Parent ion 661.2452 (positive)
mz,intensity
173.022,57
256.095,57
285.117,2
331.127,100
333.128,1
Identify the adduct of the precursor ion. [2M+H]+. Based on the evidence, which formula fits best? C15H17F3N2O3. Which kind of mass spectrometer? Bruker timsTOF Pro 2. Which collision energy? stepped 20/40/60 eV. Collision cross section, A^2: 235.6.
